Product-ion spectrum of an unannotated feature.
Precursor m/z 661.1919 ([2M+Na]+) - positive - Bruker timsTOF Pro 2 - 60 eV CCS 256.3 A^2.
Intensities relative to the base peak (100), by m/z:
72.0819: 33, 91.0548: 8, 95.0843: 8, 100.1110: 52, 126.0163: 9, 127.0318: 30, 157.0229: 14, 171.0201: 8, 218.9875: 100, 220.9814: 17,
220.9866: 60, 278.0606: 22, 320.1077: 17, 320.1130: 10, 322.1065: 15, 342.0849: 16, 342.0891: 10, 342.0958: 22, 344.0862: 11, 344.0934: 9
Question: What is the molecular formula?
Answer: C14H22ClNO3S
Question: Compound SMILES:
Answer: CCCN(CCC)S(=O)(=O)c1cc(Cl)c(C)cc1OC
